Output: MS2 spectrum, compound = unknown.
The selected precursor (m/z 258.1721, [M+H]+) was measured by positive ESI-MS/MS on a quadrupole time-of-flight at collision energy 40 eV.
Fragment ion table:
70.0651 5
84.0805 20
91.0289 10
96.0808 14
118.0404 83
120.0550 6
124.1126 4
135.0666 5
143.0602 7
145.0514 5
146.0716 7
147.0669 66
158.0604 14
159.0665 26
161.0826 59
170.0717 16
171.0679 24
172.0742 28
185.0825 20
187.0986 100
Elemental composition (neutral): C14H19N5. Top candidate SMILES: N#Cc1ccc(N2CCC(N3CCCC3)C2)nc1N. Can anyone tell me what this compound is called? 2-amino-6-{[1,3'-bipyrrolidin]-1'-yl}pyridine-3-carbonitrile.
